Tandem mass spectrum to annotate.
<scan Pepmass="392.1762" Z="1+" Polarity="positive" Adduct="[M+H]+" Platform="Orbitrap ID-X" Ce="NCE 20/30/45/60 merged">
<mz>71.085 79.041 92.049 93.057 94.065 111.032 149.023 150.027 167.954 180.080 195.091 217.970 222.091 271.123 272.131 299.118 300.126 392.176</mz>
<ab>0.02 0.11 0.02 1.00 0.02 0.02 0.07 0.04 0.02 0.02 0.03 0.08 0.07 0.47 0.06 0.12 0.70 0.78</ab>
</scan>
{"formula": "C26H21N3O", "name": "Linopirdine", "smiles": "C1(Cc2ccncc2)(Cc2ccncc2)C(=O)N(c2ccccc2)c2ccccc21"}
